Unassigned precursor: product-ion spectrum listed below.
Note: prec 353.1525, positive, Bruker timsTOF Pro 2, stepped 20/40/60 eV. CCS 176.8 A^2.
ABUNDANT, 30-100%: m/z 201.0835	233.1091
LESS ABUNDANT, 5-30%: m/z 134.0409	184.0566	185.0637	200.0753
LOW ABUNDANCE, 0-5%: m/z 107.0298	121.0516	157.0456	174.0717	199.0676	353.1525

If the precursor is [M+H]+, then M = 353.1525 - 1.0073 = 352.1452 Da.
Formula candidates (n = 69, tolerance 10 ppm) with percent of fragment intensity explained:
C18H17FN6O +1.2 ppm, 100%
C11H25N6O3PS +1.6 ppm, 99%
C15H18F2N6O2 -2.0 ppm, 100%
C16H22FN4O2P -3.5 ppm, 100%
Coverage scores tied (C18H17FN6O, C15H18F2N6O2); formula set to C18H17FN6O (+1.2 ppm, RDBE 13).
Explaining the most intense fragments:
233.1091 C13H14FN2O+, loss of C5H4N4
201.0835 C12H10FN2+, loss of C6H8N4O
200.0753 C12H9FN2+, loss of C6H9N4O
184.0566 C12H7FN+, loss of C6H11N5O
134.0409 C8H5FN+, loss of C10H13N5O
Identified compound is 4-fluoro-2-{[(2S,4R)-4-methoxy-2-{[1,2,4]triazolo[4,3-a]pyrazin-3-yl}pyrrolidin-1-yl]methyl}benzonitrile; C18H17FN6O; COC1CC(c2nnc3cnccn23)N(Cc2cc(F)ccc2C#N)C1
